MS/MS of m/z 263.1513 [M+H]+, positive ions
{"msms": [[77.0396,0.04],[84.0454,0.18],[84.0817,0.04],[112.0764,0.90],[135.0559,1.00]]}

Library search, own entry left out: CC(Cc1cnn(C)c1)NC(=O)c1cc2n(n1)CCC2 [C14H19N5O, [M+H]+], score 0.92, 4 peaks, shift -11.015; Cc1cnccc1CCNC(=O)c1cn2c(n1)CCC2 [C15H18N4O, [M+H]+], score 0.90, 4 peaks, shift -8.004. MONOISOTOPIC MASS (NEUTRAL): 262.1430. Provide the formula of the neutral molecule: C13H18N4O2. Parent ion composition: C13H19N4O2+. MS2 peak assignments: 135.0559 C7H7N2O+; 112.0764 C6H10NO+; 84.0454 C4H6NO+. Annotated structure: CCN1CC(NC(=O)c2cc3n(n2)CCC3)CC1=O. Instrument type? Bruker timsTOF Pro 2. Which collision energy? 40 eV.
